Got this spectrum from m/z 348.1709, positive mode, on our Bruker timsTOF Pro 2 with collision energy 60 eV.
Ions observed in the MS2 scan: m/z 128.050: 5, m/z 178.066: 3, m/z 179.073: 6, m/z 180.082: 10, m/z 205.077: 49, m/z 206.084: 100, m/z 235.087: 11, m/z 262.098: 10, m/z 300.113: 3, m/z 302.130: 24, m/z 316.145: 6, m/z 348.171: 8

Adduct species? [M+H]+
Proposed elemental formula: C21H21N3O2
Elucidated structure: CC1CN(C(=O)c2cc(-c3ccncc3)nc3ccccc23)CC1CO
Title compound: [(3S,4S)-4-methyl-1-[2-(pyridin-4-yl)quinoline-4-carbonyl]pyrrolidin-3-yl]methanol
